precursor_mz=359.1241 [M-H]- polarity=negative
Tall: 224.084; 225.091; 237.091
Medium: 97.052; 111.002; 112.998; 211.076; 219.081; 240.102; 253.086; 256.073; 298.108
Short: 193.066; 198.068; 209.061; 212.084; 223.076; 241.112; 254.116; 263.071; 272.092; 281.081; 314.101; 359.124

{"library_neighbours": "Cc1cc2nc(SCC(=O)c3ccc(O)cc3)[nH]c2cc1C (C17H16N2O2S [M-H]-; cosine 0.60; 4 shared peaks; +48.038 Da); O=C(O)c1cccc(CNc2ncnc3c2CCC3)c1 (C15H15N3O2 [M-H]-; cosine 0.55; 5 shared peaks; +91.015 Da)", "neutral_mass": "360.1321", "formula": "C18H20N2O6", "rdbe": "10", "class": "Amino acids, peptides, and analogues", "name": "L,L-dityrosine", "smiles": "NC(Cc1ccc(O)c(-c2cc(CC(N)C(=O)O)ccc2O)c1)C(=O)O", "instrument": "Orbitrap ID-X", "collision_energy": "45% (normalized)"}
